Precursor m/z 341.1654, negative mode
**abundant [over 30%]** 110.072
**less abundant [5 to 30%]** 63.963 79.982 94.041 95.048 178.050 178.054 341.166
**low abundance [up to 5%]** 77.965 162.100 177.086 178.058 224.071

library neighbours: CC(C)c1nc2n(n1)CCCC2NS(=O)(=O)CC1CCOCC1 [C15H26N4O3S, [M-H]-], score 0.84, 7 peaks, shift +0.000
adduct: [M-H]-
neutral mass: 342.1726
candidate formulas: C15H26N4O3S (+0.3 ppm), C21H27O2P (-6.4 ppm), C22H27ClO (-6.9 ppm), C12H28Cl2N6O (+7.3 ppm); 45 CHNOPSFCl formulas within 10 ppm
formula: C15H26N4O3S
smiles: CC(C)c1nc2n(n1)CCCC2NS(=O)(=O)CC1CCCCO1
instrument: Bruker timsTOF Pro 2
collision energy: 40 eV
ccs: 183.8
